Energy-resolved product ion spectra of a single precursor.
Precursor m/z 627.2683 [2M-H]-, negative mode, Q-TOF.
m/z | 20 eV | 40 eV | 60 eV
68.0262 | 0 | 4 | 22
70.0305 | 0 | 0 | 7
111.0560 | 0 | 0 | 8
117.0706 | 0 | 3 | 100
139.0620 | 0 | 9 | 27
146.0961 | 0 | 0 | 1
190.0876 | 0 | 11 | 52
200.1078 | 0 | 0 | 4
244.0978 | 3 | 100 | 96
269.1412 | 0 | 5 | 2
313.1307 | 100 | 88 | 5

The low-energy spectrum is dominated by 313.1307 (C16H17N4O3-), the high-energy spectrum by 117.0706 (C9H9-).
Q: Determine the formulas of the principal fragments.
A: 313.1307 C16H17N4O3-; 244.0978 C14H14NO3-; 190.0876 C11H12NO2-; 139.0620 C5H7N4O-; 117.0706 C9H9-; 68.0262 C2H2N3-
Q: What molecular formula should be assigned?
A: C16H18N4O3
Q: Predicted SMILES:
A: O=C(O)C1CN(C(=O)CCn2ccnn2)CC1c1ccccc1
Q: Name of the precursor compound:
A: rac-(3R,4S)-4-phenyl-1-[3-(1H-1,2,3-triazol-1-yl)propanoyl]pyrrolidine-3-carboxylic acid
